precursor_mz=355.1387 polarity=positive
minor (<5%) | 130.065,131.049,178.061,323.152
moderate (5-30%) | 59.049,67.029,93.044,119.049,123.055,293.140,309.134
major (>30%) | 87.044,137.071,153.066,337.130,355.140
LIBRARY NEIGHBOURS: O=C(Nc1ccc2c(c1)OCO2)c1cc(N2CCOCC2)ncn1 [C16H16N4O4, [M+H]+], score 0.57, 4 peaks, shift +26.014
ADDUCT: [M+NH4]+
CANDIDATE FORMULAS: C13H15F4N3O3 (-0.2 ppm), C9H21ClFN3O7 (-1.0 ppm), C16H14F3N3O2 (+3.2 ppm), C18H15N3O4 (-4.1 ppm); 37 CHNOPSFCl formulas within 5 ppm
FORMULA: C16H14F3N3O2
FRAGMENTS: 59.049 C3H7O+
RDBE: 10
GROUPS: amide; benzene ring; trifluoromethyl
SMILES: CC(C(=O)N1Cc2ccccc2C1)n1nc(C(F)(F)F)ccc1=O
INSTRUMENT: Orbitrap ID-X
COLLISION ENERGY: NCE 20/45/60 merged
